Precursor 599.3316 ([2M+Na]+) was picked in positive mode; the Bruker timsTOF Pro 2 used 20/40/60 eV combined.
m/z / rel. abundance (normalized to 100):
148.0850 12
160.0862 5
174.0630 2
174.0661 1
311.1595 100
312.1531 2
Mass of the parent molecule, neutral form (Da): 288.1699
State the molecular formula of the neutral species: C14H20N6O
Groups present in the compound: urea, pyrazole
Structure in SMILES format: CC1CC1c1cc(NC(=O)Nc2ccn(C(C)C)n2)[nH]n1
Which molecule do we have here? 1-[3-(2-methylcyclopropyl)-1H-pyrazol-5-yl]-3-[1-(propan-2-yl)-1H-pyrazol-3-yl]urea
